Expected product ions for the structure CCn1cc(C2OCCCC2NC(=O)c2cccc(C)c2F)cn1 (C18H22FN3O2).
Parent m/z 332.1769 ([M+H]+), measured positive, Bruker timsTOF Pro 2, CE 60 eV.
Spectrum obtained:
ProductMz = 81.045,83.029,95.061,109.046,109.077,123.092,137.041,151.087
Relative intensity = 0.36,0.25,0.07,1.00,0.37,0.14,0.87,0.08
label = C4H5N2+,-,-,C7H6F+,-,C7H11N2+,C8H6FO+,-
